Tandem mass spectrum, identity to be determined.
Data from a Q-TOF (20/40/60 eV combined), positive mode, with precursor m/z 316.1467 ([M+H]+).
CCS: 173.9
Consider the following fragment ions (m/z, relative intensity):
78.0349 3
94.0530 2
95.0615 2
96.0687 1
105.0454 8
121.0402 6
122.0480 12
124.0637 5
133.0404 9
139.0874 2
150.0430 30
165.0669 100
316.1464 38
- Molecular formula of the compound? C17H18FN3O2
- Enter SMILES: COc1ccc(NC(=O)NC2CC2c2cccc(F)c2)c(C)n1
